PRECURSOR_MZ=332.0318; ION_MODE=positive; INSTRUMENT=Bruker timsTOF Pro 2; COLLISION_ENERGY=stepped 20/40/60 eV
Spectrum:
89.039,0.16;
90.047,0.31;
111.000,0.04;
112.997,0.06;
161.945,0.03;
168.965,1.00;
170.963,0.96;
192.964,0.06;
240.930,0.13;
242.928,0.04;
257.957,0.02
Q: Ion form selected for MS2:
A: [M+H]+
Q: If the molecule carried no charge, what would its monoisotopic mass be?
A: 331.0242
Q: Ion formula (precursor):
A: C13H19BrNO2S+
Q: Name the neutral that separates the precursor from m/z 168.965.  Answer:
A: C6H13NO2S
Q: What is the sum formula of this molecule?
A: C13H18BrNO2S
Q: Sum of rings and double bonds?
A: 5
Q: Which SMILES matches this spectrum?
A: CC(C)CNC(=O)CS(=O)Cc1ccc(Br)cc1
